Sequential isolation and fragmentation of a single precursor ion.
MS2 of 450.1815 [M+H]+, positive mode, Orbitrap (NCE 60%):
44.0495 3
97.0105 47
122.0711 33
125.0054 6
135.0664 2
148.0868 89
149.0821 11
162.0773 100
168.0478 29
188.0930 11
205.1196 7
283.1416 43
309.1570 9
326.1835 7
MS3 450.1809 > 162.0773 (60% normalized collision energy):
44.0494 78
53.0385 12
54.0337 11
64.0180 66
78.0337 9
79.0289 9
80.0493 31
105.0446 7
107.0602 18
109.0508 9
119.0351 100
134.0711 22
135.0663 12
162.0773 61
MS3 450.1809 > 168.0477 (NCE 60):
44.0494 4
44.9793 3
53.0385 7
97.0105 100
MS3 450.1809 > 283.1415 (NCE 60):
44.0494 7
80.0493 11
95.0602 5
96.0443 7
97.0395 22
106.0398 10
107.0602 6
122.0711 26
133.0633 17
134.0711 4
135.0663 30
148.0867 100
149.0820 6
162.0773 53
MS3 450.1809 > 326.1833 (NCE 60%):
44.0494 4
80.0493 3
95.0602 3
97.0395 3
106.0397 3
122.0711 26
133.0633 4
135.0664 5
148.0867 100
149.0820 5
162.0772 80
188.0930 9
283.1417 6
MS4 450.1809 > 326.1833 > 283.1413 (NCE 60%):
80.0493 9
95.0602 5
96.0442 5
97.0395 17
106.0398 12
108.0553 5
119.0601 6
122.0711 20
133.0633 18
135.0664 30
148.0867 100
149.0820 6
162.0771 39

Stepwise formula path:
C21H24N9OS+ -(C14H16N4OS)-> C7H8N5+
C21H24N9OS+ -(C13H14N8)-> C8H10NOS+
C21H24N9OS+ -(C8H9NOS)-> C13H15N8+
C21H24N9OS+ -(C6H4OS)-> C15H20N9+ -(C2H5N)-> C13H15N8+
1. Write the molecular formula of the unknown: C21H23N9OS
2. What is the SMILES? O=C(Cc1cccs1)NCCn1ncc2c(N3CCN(c4ncccn4)CC3)ncnc21
